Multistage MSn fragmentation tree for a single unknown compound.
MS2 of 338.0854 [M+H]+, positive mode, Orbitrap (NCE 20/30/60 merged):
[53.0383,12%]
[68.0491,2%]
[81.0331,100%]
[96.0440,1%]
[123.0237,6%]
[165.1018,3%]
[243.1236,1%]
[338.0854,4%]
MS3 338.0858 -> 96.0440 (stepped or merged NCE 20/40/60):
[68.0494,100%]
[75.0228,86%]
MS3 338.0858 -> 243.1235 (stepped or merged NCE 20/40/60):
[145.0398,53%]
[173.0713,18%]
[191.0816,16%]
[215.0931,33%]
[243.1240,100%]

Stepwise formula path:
C16H17FNO4S+ -(C11H11FO3S)-> C5H6NO+
Question: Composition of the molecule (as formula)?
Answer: C16H16FNO4S
Question: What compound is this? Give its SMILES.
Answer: O=S(=O)(Cc1ccco1)C1CCN(C(=O)c2cccc(F)c2)C1
